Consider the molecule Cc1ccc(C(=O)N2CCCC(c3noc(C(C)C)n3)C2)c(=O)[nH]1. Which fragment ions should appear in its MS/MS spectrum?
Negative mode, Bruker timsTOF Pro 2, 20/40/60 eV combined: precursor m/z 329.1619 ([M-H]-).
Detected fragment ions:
+++ 30-100%: [329.163, 111.057]
++ 5-30%: [194.130, 151.051, 133.042, 217.097, 259.120, 108.046]
